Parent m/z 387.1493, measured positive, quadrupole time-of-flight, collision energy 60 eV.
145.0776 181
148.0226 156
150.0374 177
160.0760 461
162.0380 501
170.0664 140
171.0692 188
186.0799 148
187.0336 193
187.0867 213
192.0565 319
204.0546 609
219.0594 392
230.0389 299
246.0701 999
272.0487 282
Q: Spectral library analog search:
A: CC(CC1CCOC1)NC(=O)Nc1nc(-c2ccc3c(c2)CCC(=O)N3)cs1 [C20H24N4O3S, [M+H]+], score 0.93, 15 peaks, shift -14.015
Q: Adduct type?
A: [M+H]+
Q: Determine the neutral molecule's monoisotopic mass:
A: 386.1413
Q: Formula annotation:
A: C19H22N4O3S
Q: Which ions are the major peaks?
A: 272.0487 C13H10N3O2S+; 246.0701 C12H12N3OS+; 230.0389 C11H8N3OS+; 187.0336 C10H7N2S+
Q: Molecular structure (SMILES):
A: O1CCC(C(C)NC(=O)Nc2nc(-c3ccc4c(c3)CCC(=O)N4)cs2)C1
Q: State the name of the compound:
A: 3-[4-(2-oxo-1,2,3,4-tetrahydroquinolin-6-yl)-1,3-thiazol-2-yl]-1-[1-(oxolan-3-yl)ethyl]urea
